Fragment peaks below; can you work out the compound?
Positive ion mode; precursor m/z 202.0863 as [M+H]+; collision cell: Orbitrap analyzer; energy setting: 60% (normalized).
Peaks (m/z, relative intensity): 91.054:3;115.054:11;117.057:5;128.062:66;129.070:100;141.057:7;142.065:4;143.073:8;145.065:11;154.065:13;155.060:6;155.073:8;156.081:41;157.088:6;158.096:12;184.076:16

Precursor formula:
C12H12NO2+
MS2 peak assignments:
184.076 C12H10NO+; 158.096 C11H12N+; 156.081 C11H10N+; 155.073 C11H9N+; 154.065 C11H8N+
Assignment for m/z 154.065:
C11H8N+
What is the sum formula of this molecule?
C12H11NO2
RDB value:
8
Annotated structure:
Cc1nc2ccccc2c(C)c1C(=O)O
Structure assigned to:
2,4-dimethylquinoline-3-carboxylic Acid
